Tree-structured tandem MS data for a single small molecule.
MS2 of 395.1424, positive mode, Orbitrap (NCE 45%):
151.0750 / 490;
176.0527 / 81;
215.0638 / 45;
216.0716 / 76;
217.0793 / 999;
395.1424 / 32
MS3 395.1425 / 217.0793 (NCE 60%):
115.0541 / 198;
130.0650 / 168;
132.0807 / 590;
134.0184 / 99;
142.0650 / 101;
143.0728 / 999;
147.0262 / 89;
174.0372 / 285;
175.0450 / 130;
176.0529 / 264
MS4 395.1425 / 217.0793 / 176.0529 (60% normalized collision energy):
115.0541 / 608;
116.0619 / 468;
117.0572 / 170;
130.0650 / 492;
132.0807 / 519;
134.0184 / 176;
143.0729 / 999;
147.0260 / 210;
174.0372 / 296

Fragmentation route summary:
C22H23N2O3S+, minus C10H10O3 gives C12H13N2S+, minus C2H3N gives C10H10NS+
Ionized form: [M+H]+. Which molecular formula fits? C22H22N2O3S. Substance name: 2-(3,5-DIMETHOXYPHENYL)-1-[5-(2-METHYL-1,3-THIAZOL-4-YL)-2,3-DIHYDRO-1H-INDOL-1-YL]ETHAN-1-ONE. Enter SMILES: COc1cc(CC(=O)N2CCc3cc(-c4csc(C)n4)ccc32)cc(OC)c1.
